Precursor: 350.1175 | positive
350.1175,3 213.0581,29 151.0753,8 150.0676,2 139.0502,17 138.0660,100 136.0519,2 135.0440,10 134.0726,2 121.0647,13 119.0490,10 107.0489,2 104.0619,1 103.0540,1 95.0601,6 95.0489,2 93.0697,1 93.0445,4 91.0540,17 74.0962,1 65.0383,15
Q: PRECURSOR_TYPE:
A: [M+H]+
Q: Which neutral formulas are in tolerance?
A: C13H20FN3O5S (-1.6 ppm), C16H19N3O4S (+1.7 ppm), C8H19Cl2F2N9 (-1.8 ppm), C11H14F3N7O3 (-2.3 ppm); 44 CHNOPSFCl formulas within 5 ppm
Q: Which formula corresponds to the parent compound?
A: C16H19N3O4S
Q: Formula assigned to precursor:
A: C16H20N3O4S+
Q: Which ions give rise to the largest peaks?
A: 213.0581 C10H13O3S+, 138.0660 C6H8N3O+, 95.0601 C5H7N2+, 93.0445 C5H5N2+, 91.0540 C7H7+
Q: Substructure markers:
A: 91.0540 = benzyl/tropylium
Q: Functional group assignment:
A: amide; sulfone; methoxy; benzene ring
Q: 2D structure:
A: COc1cc(C(C)NC(=O)c2ccc(C)nn2)ccc1S(C)(=O)=O
Q: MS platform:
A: Orbitrap ID-X
Q: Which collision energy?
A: merged NCE 15/20/60
